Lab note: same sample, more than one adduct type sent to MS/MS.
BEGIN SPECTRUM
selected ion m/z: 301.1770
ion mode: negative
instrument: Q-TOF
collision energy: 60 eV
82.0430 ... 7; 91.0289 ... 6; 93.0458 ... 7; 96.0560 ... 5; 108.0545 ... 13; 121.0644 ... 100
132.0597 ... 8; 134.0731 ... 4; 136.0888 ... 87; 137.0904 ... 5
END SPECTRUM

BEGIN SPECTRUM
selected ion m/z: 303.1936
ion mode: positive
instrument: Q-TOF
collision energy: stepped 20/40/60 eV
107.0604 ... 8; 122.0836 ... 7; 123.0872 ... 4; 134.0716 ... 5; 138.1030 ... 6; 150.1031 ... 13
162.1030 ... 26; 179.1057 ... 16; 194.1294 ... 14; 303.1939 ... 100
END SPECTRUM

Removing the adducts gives 302.1843 from 301.1770 as [M-H]-, 302.1863 from 303.1936 as [M+H]+.
1. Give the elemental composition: C15H22N6O
2. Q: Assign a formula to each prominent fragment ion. from the [M-H]- precursor, 108.0545 C5H6N3-; 96.0560 C4H6N3-; 93.0458 C5H5N2-; 91.0289 C5H3N2-
3. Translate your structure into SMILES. CCc1cc(N2CC(OC)CC2c2nc(C)n[nH]2)nc(C)n1
4. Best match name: 4-ethyl-6-[(2S,4R)-4-methoxy-2-(3-methyl-1H-1,2,4-triazol-5-yl)pyrrolidin-1-yl]-2-methylpyrimidine
